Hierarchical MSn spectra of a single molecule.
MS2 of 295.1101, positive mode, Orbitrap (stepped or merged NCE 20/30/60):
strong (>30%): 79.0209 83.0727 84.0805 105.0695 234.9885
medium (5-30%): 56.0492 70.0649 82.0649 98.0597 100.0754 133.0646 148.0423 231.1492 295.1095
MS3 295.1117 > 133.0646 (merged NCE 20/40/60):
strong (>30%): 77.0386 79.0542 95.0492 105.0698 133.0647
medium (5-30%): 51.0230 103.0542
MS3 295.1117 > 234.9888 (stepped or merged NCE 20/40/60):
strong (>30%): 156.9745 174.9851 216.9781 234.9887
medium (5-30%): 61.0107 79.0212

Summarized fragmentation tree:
C14H19N2O3S+ -(C5H10N2O2S)-> C9H9O+
Precursor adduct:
[M+H-H2O]+
Chemical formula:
C14H20N2O4S
Which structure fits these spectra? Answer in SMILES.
O=C(O)c1cccc(CCNS(=O)(=O)N2CCCCC2)c1
